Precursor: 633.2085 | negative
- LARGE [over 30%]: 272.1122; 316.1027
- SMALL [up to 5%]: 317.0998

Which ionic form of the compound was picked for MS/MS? [2M-H]-. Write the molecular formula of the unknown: C17H19NO3S. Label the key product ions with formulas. 316.1027 C17H18NO3S-, 272.1122 C16H18NOS-. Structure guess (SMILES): CC(C)(C(=O)O)c1ccc(NC(=O)CCc2ccsc2)cc1. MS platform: Bruker timsTOF Pro 2. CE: 20 eV. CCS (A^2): 245.1.
